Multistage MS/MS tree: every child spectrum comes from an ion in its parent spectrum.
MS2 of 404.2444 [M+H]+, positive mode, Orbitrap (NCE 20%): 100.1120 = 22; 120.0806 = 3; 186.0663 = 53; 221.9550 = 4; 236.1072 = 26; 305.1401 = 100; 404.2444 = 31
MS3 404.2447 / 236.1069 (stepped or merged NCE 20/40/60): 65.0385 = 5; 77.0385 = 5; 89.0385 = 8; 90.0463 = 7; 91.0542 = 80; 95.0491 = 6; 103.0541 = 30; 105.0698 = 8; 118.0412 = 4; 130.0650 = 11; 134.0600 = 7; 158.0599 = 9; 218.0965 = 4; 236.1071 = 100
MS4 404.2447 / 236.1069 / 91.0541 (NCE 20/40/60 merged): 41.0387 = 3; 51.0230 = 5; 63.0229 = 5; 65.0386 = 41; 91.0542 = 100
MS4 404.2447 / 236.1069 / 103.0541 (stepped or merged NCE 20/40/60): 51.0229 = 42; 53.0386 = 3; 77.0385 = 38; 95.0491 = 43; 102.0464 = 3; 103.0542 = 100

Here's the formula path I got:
C24H30N5O+, minus C8H16N4 gives C16H14NO+, minus C9H7NO gives C7H7+
C24H30N5O+, minus C8H16N4 gives C16H14NO+, minus C8H7NO gives C8H7+
Q: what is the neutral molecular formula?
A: C24H29N5O
Q: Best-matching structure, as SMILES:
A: CC1CCN(C(CNC(=O)c2ccccc2Cn2cncn2)c2ccccc2)CC1
